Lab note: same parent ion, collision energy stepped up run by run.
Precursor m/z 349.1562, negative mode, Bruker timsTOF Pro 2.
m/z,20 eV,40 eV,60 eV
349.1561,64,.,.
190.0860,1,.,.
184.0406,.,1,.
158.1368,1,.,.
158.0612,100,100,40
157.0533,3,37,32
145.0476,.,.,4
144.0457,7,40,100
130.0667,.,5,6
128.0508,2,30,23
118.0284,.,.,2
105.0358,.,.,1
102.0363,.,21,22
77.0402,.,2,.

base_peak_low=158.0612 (C10H8NO-); base_peak_high=144.0457 (C9H6NO-)
Determine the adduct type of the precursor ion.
[M-H]-
Assign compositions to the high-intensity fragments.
158.0612 C10H8NO-, 157.0533 C10H7NO-, 144.0457 C9H6NO-, 128.0508 C9H6N-
Determine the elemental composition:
C21H22N2O3
Proposed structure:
O(CC)c1ccc(C(C)NC(=O)Cn2ccc(=O)c3ccccc32)cc1
